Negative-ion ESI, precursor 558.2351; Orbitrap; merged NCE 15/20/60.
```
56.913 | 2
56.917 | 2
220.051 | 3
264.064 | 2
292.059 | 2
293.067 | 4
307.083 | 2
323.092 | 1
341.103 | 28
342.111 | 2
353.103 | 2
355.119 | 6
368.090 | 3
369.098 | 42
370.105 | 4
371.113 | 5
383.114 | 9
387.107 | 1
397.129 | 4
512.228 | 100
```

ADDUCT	[M+HCOO]-
FORMULA	C29H31N5O4
CLASS	Anilides
GROUPS	amide, methoxy, tertiary amine, aniline nitrogen, benzene ring, morpholine, pyrimidine
SMILES	COc1cc2c(Nc3ccc(NC(=O)c4ccccc4)cc3)ncnc2cc1OCCCN1CCOCC1
